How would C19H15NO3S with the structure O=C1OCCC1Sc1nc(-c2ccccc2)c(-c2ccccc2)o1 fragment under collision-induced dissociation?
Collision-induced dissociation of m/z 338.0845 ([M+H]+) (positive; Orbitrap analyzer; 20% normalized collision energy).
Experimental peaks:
Mass: 248.1069,253.0555,278.1177,338.0844
int: 5,10,3,100
label: -,C15H11NOS+,-,C19H16NO3S+
